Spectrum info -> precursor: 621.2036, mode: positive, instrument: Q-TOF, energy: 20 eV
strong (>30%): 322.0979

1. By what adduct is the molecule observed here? [2M+Na]+
2. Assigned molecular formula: C16H14FN3O2
